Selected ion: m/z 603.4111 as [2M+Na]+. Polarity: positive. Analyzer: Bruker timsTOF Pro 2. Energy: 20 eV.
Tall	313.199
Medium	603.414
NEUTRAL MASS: 290.2107
FORMULA: C16H26N4O
FRAGMENTS: 313.199 C16H26N4NaO+
